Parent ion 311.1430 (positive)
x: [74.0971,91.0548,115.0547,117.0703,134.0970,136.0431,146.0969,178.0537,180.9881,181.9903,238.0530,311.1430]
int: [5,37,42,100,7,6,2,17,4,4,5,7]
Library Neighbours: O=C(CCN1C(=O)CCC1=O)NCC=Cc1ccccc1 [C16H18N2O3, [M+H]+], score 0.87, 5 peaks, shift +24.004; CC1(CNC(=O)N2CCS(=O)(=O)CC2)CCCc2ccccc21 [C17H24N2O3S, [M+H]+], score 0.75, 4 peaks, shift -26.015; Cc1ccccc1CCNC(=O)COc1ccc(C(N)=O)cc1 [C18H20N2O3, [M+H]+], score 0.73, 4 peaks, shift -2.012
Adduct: [M+H]+
Neutral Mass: 310.1351
Formula: C15H22N2O3S
Fragments: 178.0537 C6H12NO3S+, 134.0970 C9H12N+, 117.0703 C9H9+, 115.0547 C9H7+, 91.0548 C7H7+
Diagnostic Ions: 91.0548 = benzyl/tropylium
Smiles: CCN(CC)S(=O)(=O)CC(=O)NCC1Cc2ccccc21
Instrument: Bruker timsTOF Pro 2
Collision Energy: 20/40/60 eV combined
Ccs: 172.3
